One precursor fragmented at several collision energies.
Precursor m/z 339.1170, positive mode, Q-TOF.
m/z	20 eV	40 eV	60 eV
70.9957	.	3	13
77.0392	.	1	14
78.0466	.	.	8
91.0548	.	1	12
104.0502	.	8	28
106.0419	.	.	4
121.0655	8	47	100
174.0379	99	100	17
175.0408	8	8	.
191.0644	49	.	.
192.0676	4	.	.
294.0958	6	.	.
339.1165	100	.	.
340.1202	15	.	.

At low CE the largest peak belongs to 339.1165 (C19H19N2O2S+); by high CE, 121.0655 (C8H9O+) is largest.
Name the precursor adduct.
[M+H]+
Base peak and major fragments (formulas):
191.0644 C10H11N2S+; 174.0379 C10H8NS+; 121.0655 C8H9O+; 104.0502 C7H6N+; 91.0548 C7H7+; 77.0392 C6H5+
Which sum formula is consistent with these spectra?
C19H18N2O2S
Which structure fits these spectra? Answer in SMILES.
COc1ccc(CC(=O)NCc2csc(-c3ccccc3)n2)cc1
Proper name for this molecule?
2-(4-methoxyphenyl)-N-[(2-phenyl-1,3-thiazol-4-yl)methyl]acetamide
